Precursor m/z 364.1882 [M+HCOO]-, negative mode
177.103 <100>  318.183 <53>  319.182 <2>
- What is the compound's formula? C17H25N3O3
- The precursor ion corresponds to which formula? C18H26N3O5-
- SMILES: CC(NC(=O)NCC(=O)NCCc1ccccc1)C1CCCO1
- Which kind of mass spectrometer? Bruker timsTOF Pro 2
- CE: 20 eV
- CCS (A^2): 190.5
